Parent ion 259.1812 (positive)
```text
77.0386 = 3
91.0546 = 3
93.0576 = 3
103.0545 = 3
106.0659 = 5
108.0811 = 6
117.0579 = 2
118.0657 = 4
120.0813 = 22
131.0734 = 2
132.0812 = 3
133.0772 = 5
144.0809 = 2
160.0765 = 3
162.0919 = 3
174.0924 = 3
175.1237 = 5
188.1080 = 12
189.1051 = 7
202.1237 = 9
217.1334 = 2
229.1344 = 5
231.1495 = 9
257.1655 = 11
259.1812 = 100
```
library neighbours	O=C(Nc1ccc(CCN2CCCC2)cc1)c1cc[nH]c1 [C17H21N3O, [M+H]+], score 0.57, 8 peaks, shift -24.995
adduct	[M+H]+
candidate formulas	C13H23FN2O2 (-1.7 ppm), C16H22N2O (+2.8 ppm), C15H27ClO (-4.3 ppm); 7 CHNOPSFCl formulas within 10 ppm
formula	C16H22N2O
fragments	231.1495 C14H19N2O+; 188.1080 C12H14NO+; 120.0813 C8H10N+
neutral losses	C2H4 (ethylene) to 231.1495
diagnostic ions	91.0546 = benzyl/tropylium
smiles	c1cc2c(c(NC(=O)C3CCC3)c1)CN(CCC)C2
instrument	Bruker timsTOF Pro 2
collision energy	20/40/60 eV combined
ccs	166.6
